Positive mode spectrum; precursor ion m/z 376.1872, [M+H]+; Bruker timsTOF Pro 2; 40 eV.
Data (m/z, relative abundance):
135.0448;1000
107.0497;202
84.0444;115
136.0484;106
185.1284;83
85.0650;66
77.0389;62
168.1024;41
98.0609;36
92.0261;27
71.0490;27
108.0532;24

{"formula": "C19H25N3O5", "precursor_ion": "C19H26N3O5+", "smiles": "COc1cccc(C(=O)NCC(=O)NC2CCC(=O)NC2C2CCCO2)c1", "name": "2-[(3-methoxyphenyl)formamido]-N-[6-oxo-2-(oxolan-2-yl)piperidin-3-yl]acetamide"}
